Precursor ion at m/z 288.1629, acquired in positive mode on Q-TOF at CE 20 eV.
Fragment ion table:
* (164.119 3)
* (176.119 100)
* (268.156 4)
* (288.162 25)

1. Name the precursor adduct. [M+H]+
2. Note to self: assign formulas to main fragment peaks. 268.156 C15H18N5+; 176.119 C10H14N3+; 164.119 C9H14N3+
3. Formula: C15H18FN5
4. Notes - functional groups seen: pyridine; pyrrolidine; aryl fluoride
5. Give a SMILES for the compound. CN(C)c1ccc(C2CCCN2c2ncccc2F)nn1
